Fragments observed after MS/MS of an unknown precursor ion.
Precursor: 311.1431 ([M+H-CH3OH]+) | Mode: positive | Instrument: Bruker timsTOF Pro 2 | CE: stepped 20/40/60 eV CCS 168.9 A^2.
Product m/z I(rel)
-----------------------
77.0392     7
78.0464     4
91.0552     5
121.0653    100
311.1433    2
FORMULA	C16H26N2O4S
SMILES	COCCS(=O)(=O)N1CCCN(Cc2ccc(OC)cc2)CC1
